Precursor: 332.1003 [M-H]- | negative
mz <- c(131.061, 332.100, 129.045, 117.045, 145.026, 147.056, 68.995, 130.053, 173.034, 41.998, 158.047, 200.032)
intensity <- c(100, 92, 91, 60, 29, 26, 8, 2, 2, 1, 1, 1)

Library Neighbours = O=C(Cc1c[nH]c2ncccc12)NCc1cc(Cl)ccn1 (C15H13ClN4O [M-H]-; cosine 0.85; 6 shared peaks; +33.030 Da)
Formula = C17H14F3N3O
Fragments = 145.026 C7H4F3-; 131.061 C8H7N2-; 129.045 C8H5N2-; 117.045 C7H5N2-; 68.995 CF3-
Groups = amide; benzene ring; pyridine; trifluoromethyl
Smiles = O=C(Cc1c[nH]c2ncccc12)NCc1ccc(C(F)(F)F)cc1
Name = 2-{1H-PYRROLO[2,3-B]PYRIDIN-3-YL}-N-{[4-(TRIFLUOROMETHYL)PHENYL]METHYL}ACETAMIDE
Instrument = Orbitrap ID-X, MSn scans merged into one pseudo-MS2
Collision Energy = merged NCE 20/40/45/60
